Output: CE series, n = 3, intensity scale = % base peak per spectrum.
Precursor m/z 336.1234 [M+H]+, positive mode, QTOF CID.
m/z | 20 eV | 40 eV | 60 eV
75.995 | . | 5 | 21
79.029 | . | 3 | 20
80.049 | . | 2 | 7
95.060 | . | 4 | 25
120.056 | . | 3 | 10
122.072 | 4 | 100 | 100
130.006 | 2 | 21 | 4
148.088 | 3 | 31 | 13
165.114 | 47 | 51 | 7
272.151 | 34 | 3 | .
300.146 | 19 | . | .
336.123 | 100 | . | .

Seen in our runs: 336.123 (C15H19ClN5O2+) tops the low-energy scan, 122.072 (C6H8N3+) tops the high-energy scan.
1. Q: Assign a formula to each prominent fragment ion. 300.146 C15H18N5O2+; 272.151 C14H18N5O+; 165.114 C8H13N4+; 148.088 C8H10N3+; 130.006 C5H5ClNO+; 122.072 C6H8N3+; 95.060 C5H7N2+; 79.029 C4H3N2+
2. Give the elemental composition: C15H18ClN5O2
3. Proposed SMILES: Cc1noc(Cl)c1CCC(=O)N1CCN(c2cnccn2)CC1
